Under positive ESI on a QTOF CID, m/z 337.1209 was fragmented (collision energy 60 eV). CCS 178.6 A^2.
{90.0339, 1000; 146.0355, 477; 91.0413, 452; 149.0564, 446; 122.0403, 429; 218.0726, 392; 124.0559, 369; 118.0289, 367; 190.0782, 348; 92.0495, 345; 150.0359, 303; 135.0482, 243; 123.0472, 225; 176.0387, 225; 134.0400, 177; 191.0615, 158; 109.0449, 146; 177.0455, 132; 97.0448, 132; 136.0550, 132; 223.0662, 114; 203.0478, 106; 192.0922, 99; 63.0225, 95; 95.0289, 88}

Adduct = [M+H]+
Formula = C17H13FN6O
Fragments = 218.0726 C11H9FN3O+; 192.0922 C10H11FN3+; 190.0782 C10H9FN3+; 146.0355 C7H4N3O+; 109.0449 C7H6F+; 97.0448 C6H6F+; 95.0289 C6H4F+
Diagnostic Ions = 109.0449 = fluorobenzyl
Rdbe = 14
Smiles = Cn1cnc(-c2ccc(F)cc2)c1NC(=O)c1cccc2nn[nH]c12
